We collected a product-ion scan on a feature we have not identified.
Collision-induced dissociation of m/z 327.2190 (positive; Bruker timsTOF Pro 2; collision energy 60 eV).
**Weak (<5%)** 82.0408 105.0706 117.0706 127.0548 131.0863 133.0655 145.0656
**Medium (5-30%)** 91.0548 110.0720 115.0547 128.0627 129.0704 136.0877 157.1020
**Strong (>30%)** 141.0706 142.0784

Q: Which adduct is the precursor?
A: [M+H]+
Q: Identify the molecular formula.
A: C19H26N4O
Q: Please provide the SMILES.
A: CCC(C)(C)c1ccccc1C(=O)NC(C)c1nnc2n1CCC2
Q: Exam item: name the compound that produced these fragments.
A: 2-(2-methylbutan-2-yl)-N-(1-{5H,6H,7H-pyrrolo[2,1-c][1,2,4]triazol-3-yl}ethyl)benzamide
